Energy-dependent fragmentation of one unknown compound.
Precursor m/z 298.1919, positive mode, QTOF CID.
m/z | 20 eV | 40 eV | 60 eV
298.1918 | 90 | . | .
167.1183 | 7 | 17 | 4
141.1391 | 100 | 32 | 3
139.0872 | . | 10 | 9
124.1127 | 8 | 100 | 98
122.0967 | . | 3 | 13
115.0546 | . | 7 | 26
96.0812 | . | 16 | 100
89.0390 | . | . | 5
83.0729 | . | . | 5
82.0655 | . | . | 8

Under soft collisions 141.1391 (C8H17N2+) leads; under hard collisions 96.0812 (C6H10N+) leads.
Precursor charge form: [M+H]+
Q: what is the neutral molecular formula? C18H23N3O
Proposed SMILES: O=C(NCC#Cc1ccccc1)NC1CCN2CCCCC12
